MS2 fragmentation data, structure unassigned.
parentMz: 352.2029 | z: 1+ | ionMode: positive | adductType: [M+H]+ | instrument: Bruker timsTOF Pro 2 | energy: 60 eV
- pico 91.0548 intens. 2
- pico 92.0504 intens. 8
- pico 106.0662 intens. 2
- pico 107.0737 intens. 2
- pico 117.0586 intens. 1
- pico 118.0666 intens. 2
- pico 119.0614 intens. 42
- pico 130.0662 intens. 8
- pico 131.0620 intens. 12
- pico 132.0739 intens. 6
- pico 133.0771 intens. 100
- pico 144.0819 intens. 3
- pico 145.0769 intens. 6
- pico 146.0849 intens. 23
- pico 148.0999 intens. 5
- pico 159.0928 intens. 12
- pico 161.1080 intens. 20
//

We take [M+H]+, so the intact neutral weighs 352.2029 - 1.0073 = 351.1956 Da.
There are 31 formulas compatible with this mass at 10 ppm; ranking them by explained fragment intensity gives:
C14H25N9S +0.7 ppm, 98%
C21H25N3O2 +2.7 ppm, 98%
C16H26ClN7 +5.1 ppm, 98%
C16H23F2N7 -7.6 ppm, 98%
C19H24F3N3 +9.7 ppm, 98%
In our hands C21H25N3O2 and C14H25N9S covered the product ions equally; we went with C21H25N3O2 (+2.7 ppm, RDBE 11).
Top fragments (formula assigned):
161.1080 C10H13N2+, loss of C11H13NO2
159.0928 C10H11N2+, loss of C11H15NO2
146.0849 C9H10N2+, loss of C12H16NO2
145.0769 C9H9N2+, loss of C12H17NO2
133.0771 C8H9N2+, loss of C13H17NO2
131.0620 C8H7N2+, loss of C13H19NO2
130.0662 C9H8N+, loss of C12H18N2O2
119.0614 C7H7N2+, loss of C14H19NO2
92.0504 C6H6N+, loss of C15H20N2O2
Bond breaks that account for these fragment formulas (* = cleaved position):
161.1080 *CN1CCCN(*)c2ccccc21
159.0928 *CN1CCCN(*)c2ccccc21
146.0849 *N1CCCN(*)c2ccccc21
145.0769 *N1CCCN(*)c2ccccc21
Our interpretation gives 2-(5-acetyl-2,3,4,5-tetrahydro-1H-1,5-benzodiazepin-1-yl)-N-(3,4-dimethylphenyl)acetamide (C21H25N3O2): CC(=O)N1CCCN(CC(=O)Nc2ccc(C)c(C)c2)c2ccccc21
